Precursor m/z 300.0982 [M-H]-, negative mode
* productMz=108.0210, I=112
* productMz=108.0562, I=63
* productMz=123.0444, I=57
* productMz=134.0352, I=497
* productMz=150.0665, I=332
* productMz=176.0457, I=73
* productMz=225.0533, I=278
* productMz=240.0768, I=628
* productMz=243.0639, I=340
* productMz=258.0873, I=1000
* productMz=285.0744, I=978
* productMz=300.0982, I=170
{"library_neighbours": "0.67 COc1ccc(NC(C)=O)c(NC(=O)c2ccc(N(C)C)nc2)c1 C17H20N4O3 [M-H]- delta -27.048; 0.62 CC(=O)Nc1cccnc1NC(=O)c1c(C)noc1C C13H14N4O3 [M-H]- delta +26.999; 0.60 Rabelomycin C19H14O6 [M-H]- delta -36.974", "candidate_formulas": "C9H16N7O3P (+0.8 ppm), C9H24N3O2PS2 (+2.4 ppm), C15H15N3O4 (-2.6 ppm), C7H17ClFN7O3 (-3.5 ppm), C9H20ClN3O6 (+4.7 ppm); 16 CHNOPSFCl formulas within 5 ppm", "formula": "C15H15N3O4", "fragments": "285.0744 C14H11N3O4-, 258.0873 C13H12N3O3-, 240.0768 C13H10N3O2-, 225.0533 C12H7N3O2-, 123.0444 C7H7O2-", "neutral_losses": "CH3 (a methyl radical) to 285.0744, C2H2O (ketene) to 258.0873", "smiles": "C(N)(=O)c1cc(OC)ccc1Oc1ncccc1NC(C)=O", "instrument": "Orbitrap ID-X", "collision_energy": "NCE 30%"}
